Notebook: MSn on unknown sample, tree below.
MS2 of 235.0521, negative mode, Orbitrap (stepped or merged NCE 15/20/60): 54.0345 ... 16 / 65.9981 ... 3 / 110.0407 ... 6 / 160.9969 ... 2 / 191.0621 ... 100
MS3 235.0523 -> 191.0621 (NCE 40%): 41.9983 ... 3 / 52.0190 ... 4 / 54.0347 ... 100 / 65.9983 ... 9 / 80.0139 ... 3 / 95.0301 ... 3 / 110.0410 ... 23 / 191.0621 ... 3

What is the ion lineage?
C11H8FN2O3- -(CO2)-> C10H8FN2O-
1. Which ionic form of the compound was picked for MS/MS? [M-H]-
2. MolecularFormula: C11H9FN2O3
3. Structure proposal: O=C(O)Cc1cc(=O)n(-c2ccc(F)cc2)[nH]1
